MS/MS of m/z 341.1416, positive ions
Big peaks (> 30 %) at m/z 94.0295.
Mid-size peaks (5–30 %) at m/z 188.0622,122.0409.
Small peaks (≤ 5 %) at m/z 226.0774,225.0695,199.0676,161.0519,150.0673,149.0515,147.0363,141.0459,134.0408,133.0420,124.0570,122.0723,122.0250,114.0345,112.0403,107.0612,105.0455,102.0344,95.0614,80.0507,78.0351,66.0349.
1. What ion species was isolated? [M+H]+
2. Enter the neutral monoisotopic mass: 340.1336
3. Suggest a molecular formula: C18H17FN4O2
4. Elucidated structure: CC(C)Oc1cccc(C(=O)Nc2cnn(-c3ccccc3F)c2)n1
5. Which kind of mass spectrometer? Bruker timsTOF Pro 2
6. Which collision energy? 60 eV
7. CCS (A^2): 186.9
